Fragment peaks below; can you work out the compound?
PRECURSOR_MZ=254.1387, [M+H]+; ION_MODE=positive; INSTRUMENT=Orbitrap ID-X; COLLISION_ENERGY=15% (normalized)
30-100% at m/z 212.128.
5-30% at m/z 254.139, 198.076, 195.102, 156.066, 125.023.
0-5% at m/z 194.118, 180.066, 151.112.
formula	C13H19NO4
class	Pyrans / Pyranones and derivatives
smiles	CCC(C)C(NC(C)=O)c1cc(OC)cc(=O)o1
name	Campyrone A
